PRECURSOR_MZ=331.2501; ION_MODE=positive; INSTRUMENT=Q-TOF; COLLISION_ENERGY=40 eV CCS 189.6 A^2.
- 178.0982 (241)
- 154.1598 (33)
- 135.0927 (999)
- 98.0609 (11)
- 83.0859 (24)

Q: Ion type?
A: [M+H]+
Q: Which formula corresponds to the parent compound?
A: C19H30N4O
Q: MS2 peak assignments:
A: 178.0982 C9H12N3O+; 154.1598 C10H20N+; 135.0927 C8H11N2+
Q: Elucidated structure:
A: O=C(NCc1cn2c(n1)CCCC2)N(CC1CC1)C1CCCCC1
